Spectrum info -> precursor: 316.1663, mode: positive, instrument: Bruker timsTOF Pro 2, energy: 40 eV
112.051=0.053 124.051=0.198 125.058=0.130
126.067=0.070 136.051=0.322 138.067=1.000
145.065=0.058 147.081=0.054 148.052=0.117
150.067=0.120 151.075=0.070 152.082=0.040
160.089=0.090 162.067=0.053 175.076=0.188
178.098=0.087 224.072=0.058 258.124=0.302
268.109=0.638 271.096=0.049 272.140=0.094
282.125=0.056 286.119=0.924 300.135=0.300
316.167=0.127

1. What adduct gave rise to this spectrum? [M+H]+
2. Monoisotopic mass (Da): 315.1583
3. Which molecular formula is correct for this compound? C17H21N3O3
4. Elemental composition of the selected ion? C17H22N3O3+
5. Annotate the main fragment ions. 300.135 C16H18N3O3+; 286.119 C15H16N3O3+; 268.109 C15H14N3O2+; 258.124 C14H16N3O2+; 175.076 C11H11O2+; 138.067 C6H8N3O+; 136.051 C6H6N3O+; 124.051 C5H6N3O+
6. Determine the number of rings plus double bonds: 9
7. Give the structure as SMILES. c1ccc(C2CCN(c3cc(OC)ncn3)C2)c(OC)c1OC
